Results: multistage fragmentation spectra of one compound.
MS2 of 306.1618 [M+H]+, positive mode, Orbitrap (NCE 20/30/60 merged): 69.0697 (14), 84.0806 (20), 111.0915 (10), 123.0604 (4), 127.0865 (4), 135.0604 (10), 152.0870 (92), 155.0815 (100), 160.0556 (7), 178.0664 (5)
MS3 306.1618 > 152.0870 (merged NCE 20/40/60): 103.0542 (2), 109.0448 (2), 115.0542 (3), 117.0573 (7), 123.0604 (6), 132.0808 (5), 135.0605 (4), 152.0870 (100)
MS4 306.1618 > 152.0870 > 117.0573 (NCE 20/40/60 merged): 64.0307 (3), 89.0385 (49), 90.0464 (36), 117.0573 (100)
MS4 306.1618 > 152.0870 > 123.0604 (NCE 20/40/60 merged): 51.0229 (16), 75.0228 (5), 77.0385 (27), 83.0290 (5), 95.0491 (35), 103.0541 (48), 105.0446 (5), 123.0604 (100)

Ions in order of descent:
C16H21FN3O2+ -(C7H10N2O2)-> C9H11FN+ -(CH4F)-> C8H7N+
C16H21FN3O2+ -(C7H10N2O2)-> C9H11FN+ -(CH3N)-> C8H8F+
Q: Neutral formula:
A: C16H20FN3O2
Q: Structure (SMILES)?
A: O=C1NCCCCC1NC(=O)N1CCc2c(F)cccc2C1
